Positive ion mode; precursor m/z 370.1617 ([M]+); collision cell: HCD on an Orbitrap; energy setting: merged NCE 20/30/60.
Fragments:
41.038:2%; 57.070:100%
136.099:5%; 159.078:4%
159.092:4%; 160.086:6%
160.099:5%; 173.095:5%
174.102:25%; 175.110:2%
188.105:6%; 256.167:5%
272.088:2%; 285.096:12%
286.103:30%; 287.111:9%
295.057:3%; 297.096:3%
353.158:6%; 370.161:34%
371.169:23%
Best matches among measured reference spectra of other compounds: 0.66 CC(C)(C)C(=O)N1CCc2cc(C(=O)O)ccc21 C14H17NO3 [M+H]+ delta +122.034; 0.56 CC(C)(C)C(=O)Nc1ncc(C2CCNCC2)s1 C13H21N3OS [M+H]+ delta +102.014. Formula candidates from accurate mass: C18H25F2N2O2P (+0.2 ppm), C19H25ClF2N2O (-0.3 ppm), C14H31ClN4OS2 (-1.4 ppm), C17H21F3N4O2 (+1.6 ppm), C16H26ClF3N2O2 (-3.4 ppm); 40 CHNOPSFCl formulas within 5 ppm. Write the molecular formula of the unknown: C17H21F3N4O2. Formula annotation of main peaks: 353.158 C17H20F3N4O+; 287.111 C12H14F3N4O+; 285.096 C12H12F3N4O+; 174.102 C10H12N3+; 57.070 C4H9+. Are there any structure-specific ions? 57.070 = butyl cation. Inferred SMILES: CN(C)c1ccc(NC(=O)C(C)(C)C)c(Cc2nnc(C(F)(F)F)o2)c1.
